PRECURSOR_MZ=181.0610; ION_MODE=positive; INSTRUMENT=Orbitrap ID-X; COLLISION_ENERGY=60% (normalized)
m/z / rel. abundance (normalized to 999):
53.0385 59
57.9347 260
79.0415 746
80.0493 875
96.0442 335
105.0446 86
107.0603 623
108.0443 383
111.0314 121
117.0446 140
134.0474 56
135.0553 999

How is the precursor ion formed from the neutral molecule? [M+H]+. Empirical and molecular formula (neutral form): C8H8N2O3. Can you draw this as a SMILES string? O=C(O)CNC(=O)c1cccnc1. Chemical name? Nicotinuric acid.
